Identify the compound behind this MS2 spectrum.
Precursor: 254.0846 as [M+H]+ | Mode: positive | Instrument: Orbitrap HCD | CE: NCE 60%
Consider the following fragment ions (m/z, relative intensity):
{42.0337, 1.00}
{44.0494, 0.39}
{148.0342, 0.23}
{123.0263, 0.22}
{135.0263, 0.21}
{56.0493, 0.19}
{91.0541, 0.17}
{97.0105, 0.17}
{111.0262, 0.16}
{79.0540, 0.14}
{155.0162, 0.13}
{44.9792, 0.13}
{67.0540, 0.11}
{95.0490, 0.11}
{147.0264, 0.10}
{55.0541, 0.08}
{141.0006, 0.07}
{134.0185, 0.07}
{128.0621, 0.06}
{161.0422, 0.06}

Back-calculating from [M+H]+, 254.0846 - 1.0073 yields a neutral mass of 253.0773 Da.
Filtering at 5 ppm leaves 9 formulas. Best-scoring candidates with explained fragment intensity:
C12H15NO3S +0.2 ppm, 100%
C10H9F2N5O -0.8 ppm, 63%
C7H16ClN5OS +3.6 ppm, 70%
C9H16FNO4S -4.3 ppm, 65%
C6H16N5O2PS +4.3 ppm, 95%
C12H15NO3S explains the most fragment signal, so it is taken as the formula (+0.2 ppm, 6 rings plus double bonds).
Sub-formulas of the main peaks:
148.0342 C9H8S+, loss of C3H8NO3
135.0263 C8H7S+, loss of C4H9NO3
123.0263 C7H7S+, loss of C5H9NO3
91.0541 C7H7+, loss of C5H9NO3S
56.0493 C3H6N+, loss of C9H10O3S
44.0494 C2H6N+, loss of C10H10O3S
42.0337 C2H4N+, loss of C10H12O3S
Our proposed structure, O=C(O)c1cc2c(s1)C1(CCNCC1)OCC2, matches the formula C12H15NO3S.
